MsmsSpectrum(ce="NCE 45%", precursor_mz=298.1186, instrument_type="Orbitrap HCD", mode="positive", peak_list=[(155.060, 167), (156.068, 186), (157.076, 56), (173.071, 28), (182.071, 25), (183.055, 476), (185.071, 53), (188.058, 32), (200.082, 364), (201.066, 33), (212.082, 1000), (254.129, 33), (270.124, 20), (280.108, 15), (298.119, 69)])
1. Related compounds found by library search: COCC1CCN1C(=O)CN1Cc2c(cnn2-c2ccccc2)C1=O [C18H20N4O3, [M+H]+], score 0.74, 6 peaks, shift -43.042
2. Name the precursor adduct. [M+H]+
3. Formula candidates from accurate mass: C16H15N3O3 (-0.1 ppm), C14H17F2N3S (+0.7 ppm), C11H16ClN7O (+2.8 ppm); 16 CHNOPSFCl formulas within 5 ppm
4. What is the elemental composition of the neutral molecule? C16H15N3O3
5. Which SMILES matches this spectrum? O=C(NCC1(C(=O)O)CC1)c1ccc(-c2ccccn2)nc1
